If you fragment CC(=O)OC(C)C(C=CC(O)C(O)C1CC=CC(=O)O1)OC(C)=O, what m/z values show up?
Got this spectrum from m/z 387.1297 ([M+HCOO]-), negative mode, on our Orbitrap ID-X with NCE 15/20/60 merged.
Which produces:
(341.1218, 4.2)
(127.0398, 51.5) "C6H7O3-"
(83.0499, 10.4) "C5H7O-"
(81.0343, 2.6) "C5H5O-"
(65.0393, 33.5) "C5H5-"
(44.9978, 100.0) "CHO2-"
